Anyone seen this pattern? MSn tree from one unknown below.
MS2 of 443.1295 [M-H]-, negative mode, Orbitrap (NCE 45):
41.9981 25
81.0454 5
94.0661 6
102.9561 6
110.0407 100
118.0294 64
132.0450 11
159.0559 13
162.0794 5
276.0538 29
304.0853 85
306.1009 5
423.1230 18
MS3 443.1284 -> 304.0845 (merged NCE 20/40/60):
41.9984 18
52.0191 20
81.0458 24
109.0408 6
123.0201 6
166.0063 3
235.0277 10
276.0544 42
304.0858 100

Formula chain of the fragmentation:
C22H21ClFN4O3- -(C7H6FNO)-> C15H15ClN3O2-
Best-fit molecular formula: C22H22ClFN4O3
Output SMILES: c1cc(Cl)ccc1CN1C(=O)NC2(CCN(CC(=O)Nc3ccccc3F)CC2)C1=O
